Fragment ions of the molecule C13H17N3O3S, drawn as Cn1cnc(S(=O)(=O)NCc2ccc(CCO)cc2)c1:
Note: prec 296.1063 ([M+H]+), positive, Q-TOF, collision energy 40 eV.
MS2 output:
INTENSE (> 30 %): [162.0334 [C4H8N3O2S+], 105.0703 [C8H9+], 117.0703 [C9H9+]]
MODERATE (5–30 %): [135.0807 [C9H11O+], 83.0601 [C4H7N2+], 164.0294, 145.0069 [C4H5N2O2S+], 91.0547 [C7H7+]]
FAINT (≤ 5 %): [79.0541 [C6H7+], 115.0544 [C9H7+], 77.0386 [C6H5+], 82.0523 [C4H6N2+], 103.0547 [C8H7+]]
